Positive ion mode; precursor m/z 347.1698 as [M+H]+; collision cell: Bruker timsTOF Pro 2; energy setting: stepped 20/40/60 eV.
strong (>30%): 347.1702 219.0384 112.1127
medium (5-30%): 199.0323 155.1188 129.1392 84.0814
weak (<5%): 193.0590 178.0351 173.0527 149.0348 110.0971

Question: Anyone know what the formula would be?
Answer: C15H21F3N4O2
Question: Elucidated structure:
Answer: C(C)N1CCC(NC(=O)Nc2cnc(C(F)(F)F)cc2OC)CC1
